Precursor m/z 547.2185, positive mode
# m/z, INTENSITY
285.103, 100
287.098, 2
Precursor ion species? [2M+Na]+
Formula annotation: C14H18N2OS
Give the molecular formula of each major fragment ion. 285.103 C14H18N2NaOS+
MS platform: Bruker timsTOF Pro 2
Collision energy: 20 eV
Collision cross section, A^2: 238.9
